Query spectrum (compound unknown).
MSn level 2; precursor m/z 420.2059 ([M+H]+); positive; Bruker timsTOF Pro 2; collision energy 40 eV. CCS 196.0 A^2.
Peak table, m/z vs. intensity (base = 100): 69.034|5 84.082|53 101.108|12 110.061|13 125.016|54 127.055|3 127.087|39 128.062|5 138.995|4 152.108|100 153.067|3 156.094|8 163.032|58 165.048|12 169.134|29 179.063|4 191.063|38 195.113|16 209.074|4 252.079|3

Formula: C22H30ClN3O3
Smiles: C1CN(C(=O)C2CC2)CCC1NC(=O)NCC1(c2ccc(Cl)cc2)CCOCC1
Name: 3-{[4-(4-chlorophenyl)oxan-4-yl]methyl}-1-(1-cyclopropanecarbonylpiperidin-4-yl)urea
